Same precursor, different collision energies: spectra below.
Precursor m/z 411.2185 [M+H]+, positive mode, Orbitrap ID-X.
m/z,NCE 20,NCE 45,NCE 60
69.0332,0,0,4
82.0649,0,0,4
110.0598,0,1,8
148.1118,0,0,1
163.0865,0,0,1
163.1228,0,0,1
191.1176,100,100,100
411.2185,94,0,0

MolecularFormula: C23H27FN4O2
What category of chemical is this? Organoheterocyclic compounds > Pyridopyrimidines
Structure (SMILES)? Cc1nc2n(c(=O)c1CCN1CCC(c3noc4cc(F)ccc34)CC1)CCCC2
What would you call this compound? risperidone
